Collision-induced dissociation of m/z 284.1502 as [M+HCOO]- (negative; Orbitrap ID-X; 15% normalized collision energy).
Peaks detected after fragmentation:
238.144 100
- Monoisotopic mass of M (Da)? 239.1521
- Which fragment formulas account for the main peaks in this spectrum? 238.144 C13H20NO3-
- The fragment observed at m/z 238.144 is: C13H20NO3-
- What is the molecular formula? C13H21NO3
- RDBE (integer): 4
- Which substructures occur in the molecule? carboxylic acid, amide
- Candidate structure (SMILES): O=C(O)C1CCC(NC(=O)C2CCCC2)CC1
